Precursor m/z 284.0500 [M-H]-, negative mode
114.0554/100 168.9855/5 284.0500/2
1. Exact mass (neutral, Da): 285.0568
2. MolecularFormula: C13H13ClFNO3
3. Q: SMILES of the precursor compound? O=C(O)C1CCCN1C(=O)Cc1c(F)cccc1Cl
4. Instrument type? Bruker timsTOF Pro 2
5. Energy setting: 20 eV
6. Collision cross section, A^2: 165.1
